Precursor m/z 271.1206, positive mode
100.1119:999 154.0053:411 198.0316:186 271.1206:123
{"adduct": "[M+H]+", "neutral_mass": "270.1135", "formula": "C13H19ClN2O2", "fragments": "198.0316 C9H9ClNO2+, 154.0053 C7H5ClNO+, 100.1119 C6H14N+", "class": "Benzenoids > Benzene and substituted derivatives > Benzoic acids and derivatives", "smiles": "CCN(CC)CCOC(=O)c1ccc(N)cc1Cl", "name": "Chloroprocaine", "instrument": "Orbitrap ID-X", "collision_energy": "20% (normalized)"}
